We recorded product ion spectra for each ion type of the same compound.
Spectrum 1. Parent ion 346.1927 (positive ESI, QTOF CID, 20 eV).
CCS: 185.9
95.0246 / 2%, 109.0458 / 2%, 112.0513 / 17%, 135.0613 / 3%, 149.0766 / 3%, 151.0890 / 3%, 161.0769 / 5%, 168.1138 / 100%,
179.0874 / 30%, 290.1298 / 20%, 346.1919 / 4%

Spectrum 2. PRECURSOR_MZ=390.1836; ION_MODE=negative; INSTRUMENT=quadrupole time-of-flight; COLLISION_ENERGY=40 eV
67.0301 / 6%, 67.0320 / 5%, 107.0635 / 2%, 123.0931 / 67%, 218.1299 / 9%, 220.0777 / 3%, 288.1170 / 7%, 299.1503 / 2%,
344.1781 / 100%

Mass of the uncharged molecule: 345.1854 from 346.1927 as [M+H]+, 345.1854 from 390.1836 as [M+HCOO]-.
FORMULA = C19H24FN3O2
FRAGMENTS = from the [M+HCOO]- precursor, 344.1781 C19H23FN3O2-, 288.1170 C15H15FN3O2-, 218.1299 C12H16N3O-, 123.0931 C7H11N2-, 67.0301 C3H3N2-
SMILES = CC(C)(C)n1cc(C(=O)NC2(c3cccc(F)c3)CCOCC2)cn1
